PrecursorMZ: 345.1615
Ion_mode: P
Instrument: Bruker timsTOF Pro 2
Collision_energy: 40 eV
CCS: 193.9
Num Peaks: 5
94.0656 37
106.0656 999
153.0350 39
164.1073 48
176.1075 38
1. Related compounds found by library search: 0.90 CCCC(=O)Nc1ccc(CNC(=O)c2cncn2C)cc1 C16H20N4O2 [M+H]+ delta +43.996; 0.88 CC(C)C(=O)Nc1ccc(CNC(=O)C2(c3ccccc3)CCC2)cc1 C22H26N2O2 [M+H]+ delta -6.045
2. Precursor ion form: [M+H]+
3. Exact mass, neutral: 344.1536
4. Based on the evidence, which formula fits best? C19H21FN2O3
5. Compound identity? 4-fluoro-3-methoxy-N-{[4-(2-methylpropanamido)phenyl]methyl}benzamide
6. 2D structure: COc1cc(C(=O)NCc2ccc(NC(=O)C(C)C)cc2)ccc1F
